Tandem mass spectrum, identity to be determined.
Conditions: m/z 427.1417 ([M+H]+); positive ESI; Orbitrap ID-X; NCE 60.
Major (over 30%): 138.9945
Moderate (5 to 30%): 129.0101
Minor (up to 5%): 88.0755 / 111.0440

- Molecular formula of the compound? C23H23ClN2O4
- Substructure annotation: amide, methoxy, benzene ring, indole, morpholine, aryl chloride
- Translate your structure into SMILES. COc1ccc2c(c1)c(CC(=O)N1CCOCC1)c(C)n2C(=O)c1ccc(Cl)cc1
